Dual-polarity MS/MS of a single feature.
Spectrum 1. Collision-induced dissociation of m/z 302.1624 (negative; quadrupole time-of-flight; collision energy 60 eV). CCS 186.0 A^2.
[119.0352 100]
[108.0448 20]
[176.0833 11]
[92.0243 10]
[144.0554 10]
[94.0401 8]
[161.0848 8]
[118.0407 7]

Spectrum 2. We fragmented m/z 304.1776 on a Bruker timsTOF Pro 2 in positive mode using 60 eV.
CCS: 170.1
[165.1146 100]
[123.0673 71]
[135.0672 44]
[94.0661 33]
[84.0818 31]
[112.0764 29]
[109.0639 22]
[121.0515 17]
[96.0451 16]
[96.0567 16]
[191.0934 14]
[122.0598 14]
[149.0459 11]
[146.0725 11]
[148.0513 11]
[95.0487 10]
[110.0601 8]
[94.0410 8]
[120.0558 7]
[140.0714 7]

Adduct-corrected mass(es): 303.1697 from 302.1624 as [M-H]-, 303.1703 from 304.1776 as [M+H]+.
{"formula": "C15H21N5O2", "fragments": "from the [M+H]+ precursor, 165.1146 C8H13N4+; 135.0672 C6H7N4+; 123.0673 C5H7N4+; 94.0661 C6H8N+; 84.0818 C5H10N+", "smiles": "CN1CCC(C(=O)Nc2cncnc2N2CCCC2)CC1=O"}
